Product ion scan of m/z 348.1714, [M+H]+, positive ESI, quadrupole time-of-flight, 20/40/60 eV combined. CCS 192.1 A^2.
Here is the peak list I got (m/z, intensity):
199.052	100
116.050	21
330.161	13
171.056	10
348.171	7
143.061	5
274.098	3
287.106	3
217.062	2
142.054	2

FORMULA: C21H21N3O2
SMILES: CCCCc1ccc(NC(=O)c2ccc(-c3ccccn3)[nH]c2=O)cc1
